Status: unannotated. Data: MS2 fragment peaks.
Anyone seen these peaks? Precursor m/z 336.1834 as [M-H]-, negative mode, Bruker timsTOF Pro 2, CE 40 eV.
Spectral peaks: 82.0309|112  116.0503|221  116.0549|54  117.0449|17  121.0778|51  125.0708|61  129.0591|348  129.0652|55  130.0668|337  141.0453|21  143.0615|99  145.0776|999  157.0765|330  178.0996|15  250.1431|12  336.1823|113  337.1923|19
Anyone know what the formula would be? C19H23N5O
Structure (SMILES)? C1(=O)CC(CNCc2cccc3cc[nH]c23)C(c2cnn(C)c2)N1C
